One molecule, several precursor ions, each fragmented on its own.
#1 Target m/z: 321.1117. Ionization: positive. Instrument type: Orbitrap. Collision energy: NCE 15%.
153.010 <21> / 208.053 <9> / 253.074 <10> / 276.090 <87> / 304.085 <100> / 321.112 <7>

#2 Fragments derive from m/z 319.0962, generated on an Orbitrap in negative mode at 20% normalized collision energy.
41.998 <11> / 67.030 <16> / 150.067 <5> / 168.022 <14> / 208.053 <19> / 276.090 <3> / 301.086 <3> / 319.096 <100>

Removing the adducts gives 320.1044 from 321.1117 as [M+H]+, 320.1035 from 319.0962 as [M-H]-.
- Which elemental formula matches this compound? C15H17ClN4O2
- Propose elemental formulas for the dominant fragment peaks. from the [M+H]+ precursor, 304.085 C15H15ClN3O2+; 276.090 C14H15ClN3O+; 253.074 C12H14ClN2O2+; 208.053 C11H11ClNO+; 153.010 C8H6ClO+
- Translate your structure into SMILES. Cc1cc(C(=O)NC(C)(Cn2cccn2)C(N)=O)ccc1Cl
